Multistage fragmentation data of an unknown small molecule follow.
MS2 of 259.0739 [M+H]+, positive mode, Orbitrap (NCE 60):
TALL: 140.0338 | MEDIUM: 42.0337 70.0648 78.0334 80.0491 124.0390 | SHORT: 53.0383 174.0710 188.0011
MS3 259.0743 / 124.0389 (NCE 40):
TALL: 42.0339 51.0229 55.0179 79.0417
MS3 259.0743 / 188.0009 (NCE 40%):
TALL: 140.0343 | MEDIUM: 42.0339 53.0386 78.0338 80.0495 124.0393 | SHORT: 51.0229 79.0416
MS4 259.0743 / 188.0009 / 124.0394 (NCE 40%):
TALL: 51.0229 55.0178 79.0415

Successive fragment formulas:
C10H15N2O4S+, minus C4H9NO2S gives C6H6NO2+
C10H15N2O4S+, minus C4H9N gives C6H6NO4S+, minus O2S gives C6H6NO2+
FORMULA: C10H14N2O4S
SMILES: c1c(S(=O)(=O)N2CCCC2)cn(C)c1C(=O)O
